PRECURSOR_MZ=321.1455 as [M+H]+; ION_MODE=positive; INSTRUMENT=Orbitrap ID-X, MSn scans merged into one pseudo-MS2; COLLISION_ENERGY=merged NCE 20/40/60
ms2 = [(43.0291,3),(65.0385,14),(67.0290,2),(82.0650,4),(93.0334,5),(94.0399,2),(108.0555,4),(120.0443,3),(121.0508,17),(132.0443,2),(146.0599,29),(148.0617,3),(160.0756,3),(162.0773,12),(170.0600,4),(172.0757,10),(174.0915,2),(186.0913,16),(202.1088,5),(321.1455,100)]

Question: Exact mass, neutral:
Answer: 320.1386
Question: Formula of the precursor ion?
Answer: C17H17N6O+
Question: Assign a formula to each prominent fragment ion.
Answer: 186.0913 C12H12NO+, 162.0773 C7H8N5+, 146.0599 C9H8NO+, 121.0508 C5H5N4+, 65.0385 C5H5+
Question: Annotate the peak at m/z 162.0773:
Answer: C7H8N5+
Question: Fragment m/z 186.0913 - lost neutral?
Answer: C5H5N5
Question: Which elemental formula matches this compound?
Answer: C17H16N6O
Question: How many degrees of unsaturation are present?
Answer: 13
Question: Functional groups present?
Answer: benzene ring, piperidine
Question: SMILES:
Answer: c1ccc2oc(C3CCCN(c4ccc5nncn5n4)C3)nc2c1
